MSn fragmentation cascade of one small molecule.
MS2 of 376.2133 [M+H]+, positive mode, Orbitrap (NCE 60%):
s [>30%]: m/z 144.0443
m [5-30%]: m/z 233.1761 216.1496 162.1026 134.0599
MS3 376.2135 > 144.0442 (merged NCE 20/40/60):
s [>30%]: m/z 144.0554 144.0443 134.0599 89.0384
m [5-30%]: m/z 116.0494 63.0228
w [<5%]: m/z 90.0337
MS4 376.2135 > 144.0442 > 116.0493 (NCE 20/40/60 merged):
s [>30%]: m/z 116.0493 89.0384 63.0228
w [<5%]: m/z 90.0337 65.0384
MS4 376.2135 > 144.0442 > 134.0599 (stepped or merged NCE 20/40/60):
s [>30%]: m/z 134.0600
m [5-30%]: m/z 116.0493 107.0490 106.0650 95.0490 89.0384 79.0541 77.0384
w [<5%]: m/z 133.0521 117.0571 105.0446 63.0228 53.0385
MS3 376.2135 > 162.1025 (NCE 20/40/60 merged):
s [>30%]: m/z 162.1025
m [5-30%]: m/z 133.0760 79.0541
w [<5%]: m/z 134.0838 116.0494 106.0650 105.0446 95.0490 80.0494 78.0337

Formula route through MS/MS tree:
C22H26N5O+ -(C13H20N4)-> C9H6NO+ -(CO)-> C8H6N+
C22H26N5O+ -(C13H14N2O)-> C9H12N3+
{"formula": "C22H25N5O", "smiles": "O=C(NC1CCN(c2cc3c(nn2)CCCC3)CC1)c1cccc2[nH]ccc12"}
